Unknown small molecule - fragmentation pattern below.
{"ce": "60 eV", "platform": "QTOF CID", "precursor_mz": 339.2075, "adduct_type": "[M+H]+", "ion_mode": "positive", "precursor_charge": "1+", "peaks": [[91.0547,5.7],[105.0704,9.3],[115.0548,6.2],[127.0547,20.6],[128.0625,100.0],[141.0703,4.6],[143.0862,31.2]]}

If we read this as [M+H]+, the neutral should be 339.2075 - 1.0073 = 338.2002 Da.
formula_candidates=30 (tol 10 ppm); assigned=C21H26N2O2; error=+2.4 ppm; rdbe=10
Given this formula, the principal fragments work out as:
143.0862 C11H11+, loss of C10H16N2O2
141.0703 C11H9+, loss of C10H18N2O2
128.0625 C10H8+, loss of C11H19N2O2
127.0547 C10H7+, loss of C11H20N2O2
115.0548 C9H7+, loss of C12H20N2O2
105.0704 C8H9+, loss of C13H18N2O2
91.0547 C7H7+, loss of C14H20N2O2; benzyl/tropylium
Pieces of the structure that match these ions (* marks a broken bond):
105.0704 *CCc1ccccc1
91.0547 *Cc1ccccc1
We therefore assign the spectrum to CC(C)Cc1ccccc1C(=O)NCC(=O)NCCc1ccccc1, a compound of formula C21H26N2O2.
